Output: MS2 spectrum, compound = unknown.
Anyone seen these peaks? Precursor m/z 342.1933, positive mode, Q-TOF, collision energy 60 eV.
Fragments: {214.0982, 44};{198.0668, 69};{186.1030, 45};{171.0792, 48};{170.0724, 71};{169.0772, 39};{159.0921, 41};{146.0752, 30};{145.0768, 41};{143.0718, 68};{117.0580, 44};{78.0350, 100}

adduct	[M+H]+
formula	C18H23N5O2
smiles	CC(C)c1c(C(=O)N2CCC(CC(N)=O)C2)cnn1-c1ccccn1
